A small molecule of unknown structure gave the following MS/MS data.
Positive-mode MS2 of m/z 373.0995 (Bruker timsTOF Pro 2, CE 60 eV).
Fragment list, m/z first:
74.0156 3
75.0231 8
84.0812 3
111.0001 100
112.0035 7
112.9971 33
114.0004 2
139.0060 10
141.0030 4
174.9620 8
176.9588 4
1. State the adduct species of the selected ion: [M+H]+
2. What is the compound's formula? C16H21ClN2O4S
3. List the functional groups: amide; sulfonamide; benzene ring; piperidine; morpholine; aryl chloride
4. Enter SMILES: O=C(C1CCCCN1S(=O)(=O)c1ccccc1Cl)N1CCOCC1
